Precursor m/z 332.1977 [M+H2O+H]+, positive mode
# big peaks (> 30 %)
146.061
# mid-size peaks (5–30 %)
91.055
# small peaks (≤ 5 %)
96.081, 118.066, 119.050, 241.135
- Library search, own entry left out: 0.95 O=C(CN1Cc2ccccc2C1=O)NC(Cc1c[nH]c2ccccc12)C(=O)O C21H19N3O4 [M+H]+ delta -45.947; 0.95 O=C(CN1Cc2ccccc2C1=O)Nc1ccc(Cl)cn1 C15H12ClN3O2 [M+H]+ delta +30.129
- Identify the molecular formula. C18H23N3O2
- Looking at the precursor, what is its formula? C18H26N3O3+
- Assign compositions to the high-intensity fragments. 146.061 C9H8NO+; 91.055 C7H7+
- Canonical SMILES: CCc1nnc(CNC(=O)C2(c3ccccc3C)CCCC2)o1
- Instrument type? Bruker timsTOF Pro 2
- Energy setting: 40 eV
- Collision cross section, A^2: 182.2
